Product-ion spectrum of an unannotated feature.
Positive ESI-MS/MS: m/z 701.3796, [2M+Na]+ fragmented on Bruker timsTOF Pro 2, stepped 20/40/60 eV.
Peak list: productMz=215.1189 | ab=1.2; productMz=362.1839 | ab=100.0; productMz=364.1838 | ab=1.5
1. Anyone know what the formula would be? C20H25N3O2
2. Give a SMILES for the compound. Cc1ccc(CNC(=O)NCC(=O)NCCCc2ccccc2)cc1
